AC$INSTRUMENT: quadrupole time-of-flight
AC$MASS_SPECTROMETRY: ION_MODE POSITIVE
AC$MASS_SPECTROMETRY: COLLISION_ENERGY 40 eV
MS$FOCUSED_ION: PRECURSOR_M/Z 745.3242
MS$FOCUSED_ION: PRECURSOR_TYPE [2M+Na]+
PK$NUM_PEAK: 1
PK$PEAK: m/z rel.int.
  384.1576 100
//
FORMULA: C23H23NO3
